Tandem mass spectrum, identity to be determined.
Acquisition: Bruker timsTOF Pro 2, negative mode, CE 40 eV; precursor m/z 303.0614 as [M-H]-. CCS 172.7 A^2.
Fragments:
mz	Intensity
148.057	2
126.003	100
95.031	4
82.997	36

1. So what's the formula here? C15H13FN2O2S
2. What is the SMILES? NC(=O)c1csc(C(=O)NC2CCc3ccc(F)cc32)c1
